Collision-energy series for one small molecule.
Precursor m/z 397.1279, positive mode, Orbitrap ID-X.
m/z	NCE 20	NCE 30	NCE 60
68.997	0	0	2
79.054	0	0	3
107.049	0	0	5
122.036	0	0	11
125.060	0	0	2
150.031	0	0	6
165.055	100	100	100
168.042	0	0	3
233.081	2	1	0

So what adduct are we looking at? [M+H]+
What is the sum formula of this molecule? C22H20O7
Natural-product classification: Polyketides > Chromanes
Structure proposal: CC=CC1=CC2=CC(=O)C(C)(OC(=O)c3c(C)cc(O)cc3OC)C(=O)C2=CO1
Name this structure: [7-methyl-6,8-dioxo-3-[(E)-prop-1-enyl]isochromen-7-yl] 4-hydroxy-2-methoxy-6-methylbenzoate
Reported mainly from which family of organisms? Trichocomaceae
